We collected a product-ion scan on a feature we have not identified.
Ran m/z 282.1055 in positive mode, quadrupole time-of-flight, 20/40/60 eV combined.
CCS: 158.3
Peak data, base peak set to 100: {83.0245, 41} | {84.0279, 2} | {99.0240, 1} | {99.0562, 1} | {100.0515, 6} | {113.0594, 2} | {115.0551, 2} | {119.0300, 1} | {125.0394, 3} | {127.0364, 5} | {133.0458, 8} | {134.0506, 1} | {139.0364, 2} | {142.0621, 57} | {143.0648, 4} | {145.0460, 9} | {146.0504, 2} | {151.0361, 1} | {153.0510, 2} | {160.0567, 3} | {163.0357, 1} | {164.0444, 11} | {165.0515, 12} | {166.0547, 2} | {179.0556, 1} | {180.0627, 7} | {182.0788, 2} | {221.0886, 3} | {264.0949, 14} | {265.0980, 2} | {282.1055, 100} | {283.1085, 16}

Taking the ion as [M+H]+, the neutral mass is 282.1055 - 1.0073 = 281.0982 Da.
There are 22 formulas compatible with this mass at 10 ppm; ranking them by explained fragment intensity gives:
C13H13F2N3O2 +2.3 ppm, 88%
C8H19N5O2S2 +0.7 ppm, 80%
C9H20N3O3PS +6.8 ppm, 72%
C10H20ClN3O2S +6.2 ppm, 69%
C8H16FN5O3S +8.7 ppm, 69%
Going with C13H13F2N3O2 here - most fragments fit it, +2.3 ppm off, RDBE 8.
Fragment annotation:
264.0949 C13H12F2N3O+, loss of water (H2O)
180.0627 C10H8F2N+, loss of C3H6N2O2
165.0515 C10H7F2+, loss of C3H7N3O2
142.0621 C5H8N3O2+, loss of C8H6F2
127.0364 C7H5F2+, loss of C6H9N3O2
100.0515 C3H6N3O+, loss of C10H8F2O
83.0245 C3H3N2O+, loss of C10H11F2NO
Substructure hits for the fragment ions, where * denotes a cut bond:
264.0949 *C1CC(c2cc(F)ccc2F)N(c2nnc(C)o2)C1
180.0627 *C1CC(c2cc(F)ccc2F)N(*)C1
142.0621 *C(O)CN(*)c1nnc(C)o1
127.0364 *C(*)c1cc(F)ccc1F
The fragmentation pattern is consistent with Cc1nnc(N2CC(O)CC2c2cc(F)ccc2F)o1, formula C13H13F2N3O2.
Other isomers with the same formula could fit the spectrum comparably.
